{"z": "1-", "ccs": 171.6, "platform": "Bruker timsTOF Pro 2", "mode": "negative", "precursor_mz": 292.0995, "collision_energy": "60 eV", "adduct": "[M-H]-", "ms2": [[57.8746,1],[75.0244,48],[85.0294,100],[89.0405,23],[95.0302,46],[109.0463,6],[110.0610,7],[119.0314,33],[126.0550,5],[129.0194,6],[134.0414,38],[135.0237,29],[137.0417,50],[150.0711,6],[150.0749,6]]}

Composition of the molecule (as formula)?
C15H16FNO4
Putative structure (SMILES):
O=C(O)C1CC1C(=O)N1CCOC(c2cccc(F)c2)C1
